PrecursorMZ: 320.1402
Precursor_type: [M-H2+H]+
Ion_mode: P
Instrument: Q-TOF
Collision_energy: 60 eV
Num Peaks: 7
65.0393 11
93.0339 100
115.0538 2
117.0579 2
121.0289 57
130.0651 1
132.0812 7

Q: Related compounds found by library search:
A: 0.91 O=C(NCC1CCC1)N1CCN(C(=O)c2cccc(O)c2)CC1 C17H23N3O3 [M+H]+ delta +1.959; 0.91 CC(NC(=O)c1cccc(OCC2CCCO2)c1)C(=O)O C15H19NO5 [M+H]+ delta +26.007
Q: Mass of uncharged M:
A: 321.1477
Q: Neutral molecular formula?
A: C19H19N3O2
Q: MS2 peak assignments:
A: 132.0812 C9H10N+, 121.0289 C7H5O2+, 93.0339 C6H5O+, 65.0393 C5H5+
Q: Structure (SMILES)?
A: n1(C2Cc3ccccc3N(C(=O)CCc3ccoc3)C2)cccn1
